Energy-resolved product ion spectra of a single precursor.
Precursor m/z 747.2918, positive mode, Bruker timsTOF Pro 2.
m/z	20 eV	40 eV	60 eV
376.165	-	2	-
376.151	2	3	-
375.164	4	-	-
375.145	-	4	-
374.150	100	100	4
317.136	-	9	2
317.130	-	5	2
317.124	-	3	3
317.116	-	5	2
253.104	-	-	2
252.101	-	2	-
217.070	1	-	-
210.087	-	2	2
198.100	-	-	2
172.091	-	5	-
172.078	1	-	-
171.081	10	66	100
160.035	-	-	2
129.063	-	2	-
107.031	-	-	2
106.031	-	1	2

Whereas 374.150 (C22H20N3O3+) is the most intense fragment under gentle conditions, 171.081 (C12H11O+) prevails under harsh ones.
adduct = [2M+H]+
fragments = 374.150 C22H20N3O3+; 171.081 C12H11O+
formula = C22H19N3O3
smiles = COc1ccc2cc(CN(C)C(=O)c3cc(-c4cccnc4)on3)ccc2c1
